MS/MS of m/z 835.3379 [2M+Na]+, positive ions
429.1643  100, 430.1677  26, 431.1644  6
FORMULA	C21H22N6O3
INSTRUMENT	Bruker timsTOF Pro 2
COLLISION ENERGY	20 eV
CCS	275.5
